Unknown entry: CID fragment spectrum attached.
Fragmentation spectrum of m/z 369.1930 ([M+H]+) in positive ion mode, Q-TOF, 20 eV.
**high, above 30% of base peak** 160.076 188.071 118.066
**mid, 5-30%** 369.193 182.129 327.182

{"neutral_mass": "368.1848", "fragments": "327.182 C18H23N4O2+; 188.071 C11H10NO2+; 182.129 C9H16N3O+; 160.076 C10H10NO+; 118.066 C8H8N+", "neutral_losses": "C2H2O (ketene) to 327.182", "formula": "C20H24N4O3", "smiles": "CC(=O)N1c2ccccc2CC1C(=O)N1CCN(Cc2cc(C)no2)CC1"}
